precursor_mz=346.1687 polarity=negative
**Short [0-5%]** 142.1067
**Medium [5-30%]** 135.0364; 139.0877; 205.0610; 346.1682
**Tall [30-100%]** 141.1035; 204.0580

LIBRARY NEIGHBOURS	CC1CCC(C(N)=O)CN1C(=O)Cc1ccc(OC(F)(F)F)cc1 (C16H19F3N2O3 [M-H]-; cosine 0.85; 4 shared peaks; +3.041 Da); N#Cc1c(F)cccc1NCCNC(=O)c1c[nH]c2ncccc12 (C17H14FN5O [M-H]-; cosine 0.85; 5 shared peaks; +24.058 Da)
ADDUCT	[M-H]-
NEUTRAL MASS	347.1758
CANDIDATE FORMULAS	C17H22FN5O2 (+0.6 ppm), C17H30FNOS2 (+2.0 ppm), C10H27FN5O5P (+7.5 ppm); 37 CHNOPSFCl formulas within 10 ppm
FORMULA	C17H22FN5O2
PRECURSOR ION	C17H21FN5O2-
FRAGMENTS	204.0580 C10H7FN3O-; 141.1035 C7H13N2O-; 139.0877 C7H11N2O-; 135.0364 C7H4FN2-
SMILES	CC(=O)NC1CCCN(C(=O)NCCNc2cccc(F)c2C#N)C1
INSTRUMENT	Bruker timsTOF Pro 2
COLLISION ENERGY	stepped 20/40/60 eV
CCS	179.6
